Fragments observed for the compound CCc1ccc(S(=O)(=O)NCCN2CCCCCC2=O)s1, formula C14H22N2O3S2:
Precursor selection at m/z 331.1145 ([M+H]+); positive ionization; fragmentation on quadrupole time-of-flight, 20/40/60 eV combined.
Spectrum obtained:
#MZ, relative abundance
139.1242, 100
140.1095, 68
219.0811, 7
331.1161, 6
112.1130, 2
CCS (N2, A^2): 175.1
